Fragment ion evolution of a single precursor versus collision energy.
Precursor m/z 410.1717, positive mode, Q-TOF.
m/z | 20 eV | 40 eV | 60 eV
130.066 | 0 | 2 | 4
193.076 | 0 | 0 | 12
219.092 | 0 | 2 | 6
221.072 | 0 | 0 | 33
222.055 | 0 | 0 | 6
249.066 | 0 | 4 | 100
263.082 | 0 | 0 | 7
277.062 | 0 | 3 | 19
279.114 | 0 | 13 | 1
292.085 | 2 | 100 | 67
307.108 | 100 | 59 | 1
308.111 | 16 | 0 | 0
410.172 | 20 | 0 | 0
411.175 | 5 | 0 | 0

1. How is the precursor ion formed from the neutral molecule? [M+H]+
2. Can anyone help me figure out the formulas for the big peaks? 307.108 C18H15N2O3+; 279.114 C17H15N2O2+
3. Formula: C22H23N3O5
4. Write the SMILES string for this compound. COc1ccc(-c2nn(-c3ccccc3)cc2C(=O)N(C)CCC(=O)O)c(OC)c1
